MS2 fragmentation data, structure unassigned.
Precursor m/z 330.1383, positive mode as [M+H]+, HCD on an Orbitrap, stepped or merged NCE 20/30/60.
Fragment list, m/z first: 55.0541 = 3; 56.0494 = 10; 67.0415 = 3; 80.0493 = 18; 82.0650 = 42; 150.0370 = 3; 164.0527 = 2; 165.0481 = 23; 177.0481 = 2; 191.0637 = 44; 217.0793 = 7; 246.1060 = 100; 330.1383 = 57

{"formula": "C16H19N5OS", "smiles": "N1(Cc2nnc(C)o2)CCN(c2nc3c(C)cccc3s2)CC1"}
